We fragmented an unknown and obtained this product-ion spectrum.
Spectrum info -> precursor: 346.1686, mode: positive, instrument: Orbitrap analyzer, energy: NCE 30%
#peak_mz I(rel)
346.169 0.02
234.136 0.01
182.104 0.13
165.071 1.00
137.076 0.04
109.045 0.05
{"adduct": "[M+H]+", "formula": "C17H20FN5O2", "smiles": "Cc1nc2n(n1)CCN(C(=O)NC1CCCOc3cc(F)ccc31)C2"}
